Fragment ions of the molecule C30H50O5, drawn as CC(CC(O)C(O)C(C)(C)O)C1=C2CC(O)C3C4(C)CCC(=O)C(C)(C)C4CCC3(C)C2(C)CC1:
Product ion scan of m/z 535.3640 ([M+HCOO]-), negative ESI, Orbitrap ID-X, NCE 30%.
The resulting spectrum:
535.3633 = 0.07; 489.3595 = 0.02; 471.3474 = 0.09; 44.9976 = 1.00
